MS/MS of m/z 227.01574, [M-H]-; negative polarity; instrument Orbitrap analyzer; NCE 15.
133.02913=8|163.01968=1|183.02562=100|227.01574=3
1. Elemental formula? C10H6F2O4
2. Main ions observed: 183.02562 C9H5F2O2-, 133.02913 C8H5O2-
3. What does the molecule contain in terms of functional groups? carboxylic acid; benzene ring; furan
4. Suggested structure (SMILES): O=C(O)c1cc2ccc(OC(F)F)cc2o1
